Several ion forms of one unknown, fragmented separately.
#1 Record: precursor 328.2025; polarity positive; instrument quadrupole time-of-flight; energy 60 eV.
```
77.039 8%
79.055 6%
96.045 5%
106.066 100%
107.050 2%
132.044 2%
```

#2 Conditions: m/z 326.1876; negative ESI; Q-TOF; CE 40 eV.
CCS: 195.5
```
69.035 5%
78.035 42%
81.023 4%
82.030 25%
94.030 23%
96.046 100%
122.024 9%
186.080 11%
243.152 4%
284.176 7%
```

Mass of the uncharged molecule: 327.1952 from 328.2025 as [M+H]+; 327.1949 from 326.1876 as [M-H]-.
{"formula": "C19H25N3O2", "fragments": "from the [M-H]- precursor, 186.080 C11H10N2O-; 96.046 C5H6NO-; 94.030 C5H4NO-; 82.030 C4H4NO-; 78.035 C5H4N-", "smiles": "Cc1cc(CC(=O)Nc2ccc(CN3CCCC(C)C3)cc2)no1"}
